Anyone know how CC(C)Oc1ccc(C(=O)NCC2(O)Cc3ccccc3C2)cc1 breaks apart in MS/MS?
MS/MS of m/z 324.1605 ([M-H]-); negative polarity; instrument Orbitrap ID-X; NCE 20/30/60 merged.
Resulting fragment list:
strong (above 30% of base peak)	178.086 324.158
medium (5-30%)	41.998 132.045 306.149
weak (below 5%)	92.026 120.021 148.040
